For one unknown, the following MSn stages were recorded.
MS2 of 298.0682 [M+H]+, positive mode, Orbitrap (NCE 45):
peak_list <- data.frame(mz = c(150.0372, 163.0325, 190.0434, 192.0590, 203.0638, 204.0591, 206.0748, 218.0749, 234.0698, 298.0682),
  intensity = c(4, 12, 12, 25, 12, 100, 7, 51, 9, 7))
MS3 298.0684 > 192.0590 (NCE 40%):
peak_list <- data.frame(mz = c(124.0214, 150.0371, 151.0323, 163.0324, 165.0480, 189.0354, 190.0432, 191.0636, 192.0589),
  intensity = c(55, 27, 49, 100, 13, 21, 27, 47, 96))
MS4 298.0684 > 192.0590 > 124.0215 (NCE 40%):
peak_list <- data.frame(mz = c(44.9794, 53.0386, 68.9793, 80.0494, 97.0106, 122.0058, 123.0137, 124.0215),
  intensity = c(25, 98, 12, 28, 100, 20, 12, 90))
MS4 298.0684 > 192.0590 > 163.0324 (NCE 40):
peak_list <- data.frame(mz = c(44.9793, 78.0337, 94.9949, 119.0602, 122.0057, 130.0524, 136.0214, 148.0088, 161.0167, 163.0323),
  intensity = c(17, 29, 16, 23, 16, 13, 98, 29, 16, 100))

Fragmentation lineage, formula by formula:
C12H16N3O2S2+ -(C3H6O2S)-> C9H10N3S+ -(CH3N)-> C8H7N2S+
Q: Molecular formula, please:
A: C12H15N3O2S2
Q: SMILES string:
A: Cc1nc(N2CC(S(C)(=O)=O)C2)c2c(C)csc2n1
